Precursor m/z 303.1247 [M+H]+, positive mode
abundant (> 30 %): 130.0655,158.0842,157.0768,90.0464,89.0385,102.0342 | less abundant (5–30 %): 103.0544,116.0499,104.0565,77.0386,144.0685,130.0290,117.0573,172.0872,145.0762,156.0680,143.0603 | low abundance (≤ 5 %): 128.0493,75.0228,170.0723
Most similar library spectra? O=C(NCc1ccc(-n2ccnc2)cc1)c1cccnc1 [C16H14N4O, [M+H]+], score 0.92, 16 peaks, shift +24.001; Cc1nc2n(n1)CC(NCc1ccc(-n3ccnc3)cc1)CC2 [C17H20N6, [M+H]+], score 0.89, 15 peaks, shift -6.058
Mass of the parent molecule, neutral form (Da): 302.1168
Formulas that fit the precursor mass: C18H14N4O (+2.2 ppm), C12H21F3O3S (+3.6 ppm), C8H20FN4O5P (+6.3 ppm); 42 CHNOPSFCl formulas within 10 ppm
Chemical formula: C18H14N4O
Composition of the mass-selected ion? C18H15N4O+
Which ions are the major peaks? 158.0842 C10H10N2+, 157.0768 C10H9N2+, 144.0685 C9H8N2+, 116.0499 C8H6N+, 102.0342 C7H4N+, 90.0464 C7H6+, 89.0385 C7H5+, 77.0386 C6H5+
Identify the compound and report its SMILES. N#Cc1ccc(C(=O)NCc2ccc(-n3ccnc3)cc2)cc1
Name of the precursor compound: 4-cyano-N-{[4-(1H-imidazol-1-yl)phenyl]methyl}benzamide
Instrument: Bruker timsTOF Pro 2
CE: 60 eV
Collision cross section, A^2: 187.5
